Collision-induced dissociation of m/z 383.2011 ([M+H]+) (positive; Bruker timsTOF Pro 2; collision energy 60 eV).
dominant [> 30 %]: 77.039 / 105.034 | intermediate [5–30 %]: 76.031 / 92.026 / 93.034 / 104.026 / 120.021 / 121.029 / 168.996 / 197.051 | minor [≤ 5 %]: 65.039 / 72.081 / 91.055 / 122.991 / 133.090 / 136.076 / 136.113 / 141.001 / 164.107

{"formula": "C19H30N2O4S", "precursor_ion": "C19H31N2O4S+", "smiles": "CCOCC1CCCN(C(=O)c2cccc(S(=O)(=O)N(CC)CC)c2)C1"}
